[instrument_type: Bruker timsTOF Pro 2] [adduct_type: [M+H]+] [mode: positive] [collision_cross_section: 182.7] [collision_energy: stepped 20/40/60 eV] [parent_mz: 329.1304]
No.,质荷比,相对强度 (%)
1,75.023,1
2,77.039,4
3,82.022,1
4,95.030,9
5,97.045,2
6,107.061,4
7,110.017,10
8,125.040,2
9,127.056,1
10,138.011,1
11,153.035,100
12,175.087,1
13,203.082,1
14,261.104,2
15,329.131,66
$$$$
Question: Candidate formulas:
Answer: C18H17FN2O3 (+2.4 ppm), C14H21F4O2P (+4.9 ppm), C13H17F5N2O2 (+6.4 ppm), C23H17FO (-9.8 ppm); 62 CHNOPSFCl formulas within 10 ppm
Question: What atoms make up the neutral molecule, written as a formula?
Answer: C18H17FN2O3
Question: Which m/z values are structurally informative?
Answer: 77.039 = phenyl
Question: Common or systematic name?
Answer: N-(4-cyclopropaneamidophenyl)-2-fluoro-4-methoxybenzamide
Question: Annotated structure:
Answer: COc1ccc(C(=O)Nc2ccc(NC(=O)C3CC3)cc2)c(F)c1
